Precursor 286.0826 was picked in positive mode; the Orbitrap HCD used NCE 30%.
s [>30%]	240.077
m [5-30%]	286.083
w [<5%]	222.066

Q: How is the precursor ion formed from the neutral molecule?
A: [M+H]+
Q: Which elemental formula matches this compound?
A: C14H11N3O4
Q: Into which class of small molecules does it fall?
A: Amino acids, peptides, and analogues
Q: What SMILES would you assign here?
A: O=C(O)C(Cc1cnc[nH]1)N1C(=O)c2ccccc2C1=O
Q: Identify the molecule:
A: phathalic-anhydride L-histidine
